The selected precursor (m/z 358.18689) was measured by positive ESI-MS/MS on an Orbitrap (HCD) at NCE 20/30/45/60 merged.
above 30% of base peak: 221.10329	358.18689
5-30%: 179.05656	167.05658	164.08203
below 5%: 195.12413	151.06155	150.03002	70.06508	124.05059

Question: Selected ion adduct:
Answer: [M+H]+
Question: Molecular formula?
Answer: C18H23N5O3
Question: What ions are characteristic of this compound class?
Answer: 70.06508 = pyrrolinium (proline/pyrrolidine immonium)
Question: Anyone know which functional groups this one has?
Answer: methoxy, urea, benzene ring, pyrrolidine, pyrimidine
Question: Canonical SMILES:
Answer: COc1ccc(NC(=O)Nc2cnc(OC)nc2N2CCCC2)c(C)c1
